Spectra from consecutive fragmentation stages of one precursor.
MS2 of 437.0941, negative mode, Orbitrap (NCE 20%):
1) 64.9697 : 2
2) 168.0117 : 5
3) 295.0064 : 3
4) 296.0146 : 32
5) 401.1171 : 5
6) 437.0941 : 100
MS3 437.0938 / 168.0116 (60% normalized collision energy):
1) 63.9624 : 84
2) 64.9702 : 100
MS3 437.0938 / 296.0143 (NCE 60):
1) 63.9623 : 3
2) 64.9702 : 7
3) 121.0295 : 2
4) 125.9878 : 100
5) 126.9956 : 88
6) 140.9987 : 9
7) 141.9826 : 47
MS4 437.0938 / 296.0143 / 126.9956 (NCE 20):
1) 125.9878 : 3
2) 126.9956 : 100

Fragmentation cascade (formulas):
C20H22ClN2O5S-, minus C13H16ClNO3 gives C7H6NO2S-
C20H22ClN2O5S-, minus C7H11NO2 gives C13H11ClNO3S-, minus C7H7NO2S gives C6H4ClO-
1. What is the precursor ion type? [M-H]-
2. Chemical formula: C20H23ClN2O5S
3. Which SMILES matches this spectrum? O=S(=O)(NCc1ccccc1)c1ccc(OCC(=O)NCC2CCCO2)c(Cl)c1
